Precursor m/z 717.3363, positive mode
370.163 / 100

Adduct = [2M+Na]+
Formula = C19H25NO5
Instrument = Bruker timsTOF Pro 2
Collision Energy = 20 eV
Ccs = 253.8
